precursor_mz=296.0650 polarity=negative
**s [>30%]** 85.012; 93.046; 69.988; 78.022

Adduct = [M-H]-
Candidate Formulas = C8H16N3O7P (-1.0 ppm), C11H15N5OS2 (+1.6 ppm), C9H17FN3O3PS (+3.5 ppm), C13H16ClN3OS (+6.8 ppm), C15H11N3O4 (-9.0 ppm); 45 CHNOPSFCl formulas within 10 ppm
Formula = C11H15N5OS2
Name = 4-ethyl-N-[5-(2-methylpropyl)-1,3,4-thiadiazol-2-yl]-1,2,3-thiadiazole-5-carboxamide
Smiles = CCc1nnsc1C(=O)Nc1nnc(CC(C)C)s1
Instrument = Bruker timsTOF Pro 2
Collision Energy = 60 eV
Ccs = 171.3
